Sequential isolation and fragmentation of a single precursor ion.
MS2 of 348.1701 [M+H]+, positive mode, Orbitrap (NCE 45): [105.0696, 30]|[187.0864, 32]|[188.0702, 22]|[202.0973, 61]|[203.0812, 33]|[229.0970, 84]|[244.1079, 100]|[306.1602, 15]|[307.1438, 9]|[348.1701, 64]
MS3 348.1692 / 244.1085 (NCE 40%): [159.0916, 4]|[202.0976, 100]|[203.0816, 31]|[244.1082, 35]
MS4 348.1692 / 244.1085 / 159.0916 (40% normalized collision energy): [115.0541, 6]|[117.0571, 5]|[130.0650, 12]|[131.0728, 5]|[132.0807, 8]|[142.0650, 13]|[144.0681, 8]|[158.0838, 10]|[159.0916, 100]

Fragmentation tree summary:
C21H22N3O2+, minus C8H8 gives C13H14N3O2+, minus C3H3NO2 gives C10H11N2+
{"formula": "C21H21N3O2", "name": "7-ACETAMIDO-2-METHYL-N-(1-PHENYLETHYL)QUINOLINE-5-CARBOXAMIDE", "smiles": "c1c(NC(C)=O)cc(C(=O)NC(C)c2ccccc2)c2ccc(C)nc12"}
